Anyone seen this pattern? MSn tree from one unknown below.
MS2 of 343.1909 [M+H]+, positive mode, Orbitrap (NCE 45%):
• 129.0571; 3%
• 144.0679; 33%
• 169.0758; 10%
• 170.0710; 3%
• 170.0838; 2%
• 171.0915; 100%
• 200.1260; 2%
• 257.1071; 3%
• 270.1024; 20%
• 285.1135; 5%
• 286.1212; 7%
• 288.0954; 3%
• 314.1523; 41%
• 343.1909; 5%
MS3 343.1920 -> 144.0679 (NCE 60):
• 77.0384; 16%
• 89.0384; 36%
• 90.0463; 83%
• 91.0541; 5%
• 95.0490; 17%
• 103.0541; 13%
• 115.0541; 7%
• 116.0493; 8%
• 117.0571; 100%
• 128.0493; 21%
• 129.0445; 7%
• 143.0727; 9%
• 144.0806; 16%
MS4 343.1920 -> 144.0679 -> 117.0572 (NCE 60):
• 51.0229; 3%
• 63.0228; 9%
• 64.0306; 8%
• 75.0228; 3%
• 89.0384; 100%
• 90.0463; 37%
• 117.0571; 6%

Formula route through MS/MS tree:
C22H23N4+ -(C13H15N2)-> C9H8N2+ -(CHN)-> C8H7N+
FORMULA	C22H22N4
SMILES	c1(=NN=c2ccc3ccccc3n2CC)ccc2ccccc2n1CC
